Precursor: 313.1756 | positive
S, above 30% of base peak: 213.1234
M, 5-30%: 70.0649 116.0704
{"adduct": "[M+H]+", "formula": "C15H24N2O5", "fragments": "213.1234 C10H17N2O3+; 116.0704 C5H10NO2+; 70.0649 C4H8N+", "diagnostic_ions": "70.0649 = pyrrolinium (proline/pyrrolidine immonium)", "smiles": "CC(C)(C)OC(=O)N1CCCC1C(=O)N1CCCC1C(=O)O", "name": "Boc-Pro-Pro-OH", "instrument": "Orbitrap ID-X", "collision_energy": "NCE 20"}
